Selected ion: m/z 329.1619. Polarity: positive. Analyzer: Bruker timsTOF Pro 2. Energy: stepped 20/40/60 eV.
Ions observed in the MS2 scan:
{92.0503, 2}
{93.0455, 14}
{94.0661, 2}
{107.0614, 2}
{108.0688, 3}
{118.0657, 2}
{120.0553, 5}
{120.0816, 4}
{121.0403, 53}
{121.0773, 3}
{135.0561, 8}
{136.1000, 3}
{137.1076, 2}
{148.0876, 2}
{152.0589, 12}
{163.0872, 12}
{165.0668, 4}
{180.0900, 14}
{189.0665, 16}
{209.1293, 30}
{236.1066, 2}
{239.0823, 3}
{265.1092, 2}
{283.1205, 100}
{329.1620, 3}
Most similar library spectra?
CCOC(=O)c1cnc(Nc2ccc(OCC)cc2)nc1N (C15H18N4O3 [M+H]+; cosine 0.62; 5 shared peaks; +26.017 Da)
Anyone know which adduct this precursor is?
[M+H]+
Possible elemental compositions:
C10H26ClN6O2P (+0.9 ppm), C14H27ClF2N2S (-1.6 ppm), C17H20N4O3 (+3.3 ppm), C13H24F3N2O2P (+5.7 ppm); 43 CHNOPSFCl formulas within 10 ppm
Which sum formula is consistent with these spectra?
C17H20N4O3
MS2 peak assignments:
283.1205 C15H15N4O2+; 209.1293 C11H17N2O2+; 121.0403 C6H5N2O+
Can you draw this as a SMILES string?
CCNc1ccc(C(=O)OCC)cc1NC(=O)Cc1cncnc1
